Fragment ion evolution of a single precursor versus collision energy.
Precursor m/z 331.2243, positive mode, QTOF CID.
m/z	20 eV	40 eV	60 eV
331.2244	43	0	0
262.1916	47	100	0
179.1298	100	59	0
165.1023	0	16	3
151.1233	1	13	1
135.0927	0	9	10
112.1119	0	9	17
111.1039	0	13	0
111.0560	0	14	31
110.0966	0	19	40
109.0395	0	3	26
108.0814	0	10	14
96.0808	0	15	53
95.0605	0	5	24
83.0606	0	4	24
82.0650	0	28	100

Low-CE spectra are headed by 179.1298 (C9H15N4+); high-CE spectra are headed by 82.0650 (C5H8N+).
adduct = [M+H]+
fragments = 262.1916 C15H24N3O+; 179.1298 C9H15N4+; 165.1023 C9H13N2O+; 151.1233 C9H15N2+; 112.1119 C7H14N+; 111.1039 C7H13N+; 111.0560 C5H7N2O+; 110.0966 C7H12N+
formula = C17H26N6O
smiles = C1(Cn2ccnn2)CCN(CC2CCOC2c2ccnn2C)CC1
